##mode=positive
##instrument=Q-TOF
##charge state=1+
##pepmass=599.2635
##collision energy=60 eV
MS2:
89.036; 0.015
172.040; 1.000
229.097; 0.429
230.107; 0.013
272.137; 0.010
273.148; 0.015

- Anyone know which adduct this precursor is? [2M+H]+
- Provide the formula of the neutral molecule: C16H17N3O3
- Tentative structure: CC1C(=O)NCCCN1C(=O)c1ccc(-c2cnco2)cc1
